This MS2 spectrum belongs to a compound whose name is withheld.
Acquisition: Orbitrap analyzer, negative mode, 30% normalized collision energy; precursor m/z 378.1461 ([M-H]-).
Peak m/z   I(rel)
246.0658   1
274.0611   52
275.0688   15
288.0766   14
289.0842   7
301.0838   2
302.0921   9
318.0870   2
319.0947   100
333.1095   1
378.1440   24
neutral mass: 379.1532
precursor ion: C21H20N3O4-
fragments: 302.0921 C18H12N3O2-, 288.0766 C17H10N3O2-, 274.0611 C16H8N3O2-
formula: C21H21N3O4
rdbe: 13
class: Organoheterocyclic compounds > Diazanaphthalenes > Benzodiazines
groups: alcohol, methoxy, aniline nitrogen, benzene ring, pyrimidine, alkyne
smiles: C#Cc1cccc(Nc2ncnc3cc(OCCOC)c(OCCO)cc23)c1
